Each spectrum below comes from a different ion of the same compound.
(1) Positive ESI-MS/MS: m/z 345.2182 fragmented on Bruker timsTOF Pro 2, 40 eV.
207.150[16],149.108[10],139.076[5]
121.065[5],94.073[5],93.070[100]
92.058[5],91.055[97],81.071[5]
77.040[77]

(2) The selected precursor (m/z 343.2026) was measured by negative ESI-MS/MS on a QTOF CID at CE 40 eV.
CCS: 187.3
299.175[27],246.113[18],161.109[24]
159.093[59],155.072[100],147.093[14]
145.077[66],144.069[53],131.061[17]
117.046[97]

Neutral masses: 344.2109 from 345.2182 as [M+H]+, 344.2099 from 343.2026 as [M-H]-.
formula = C20H28N2O3
fragments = from the [M+H]+ precursor, 207.150 C12H19N2O+; 149.108 C9H13N2+; 93.070 C7H9+; 91.055 C7H7+; 77.040 C6H5+
smiles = C1(C)CN(c2ccccc2NC(=O)C2CC23CCOCC3)CC(C)O1
